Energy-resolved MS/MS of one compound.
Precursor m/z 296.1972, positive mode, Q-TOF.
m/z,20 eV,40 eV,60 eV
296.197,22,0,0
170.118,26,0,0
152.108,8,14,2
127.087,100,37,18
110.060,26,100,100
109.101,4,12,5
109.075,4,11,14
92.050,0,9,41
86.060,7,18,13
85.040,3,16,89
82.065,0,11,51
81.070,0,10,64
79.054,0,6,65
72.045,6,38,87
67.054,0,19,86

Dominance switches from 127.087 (C6H11N2O+) to 110.060 (C6H8NO+) across the collision energy range.
Adduct	[M+H]+
Fragments	170.118 C9H16NO2+, 152.108 C9H14NO+, 127.087 C6H11N2O+, 110.060 C6H8NO+, 109.101 C8H13+, 109.075 C6H9N2+, 92.050 C6H6N+, 86.060 C4H8NO+
Formula	C15H25N3O3
Smiles	CCc1noc(C)c1NC(=O)NCCCC1CCCCO1
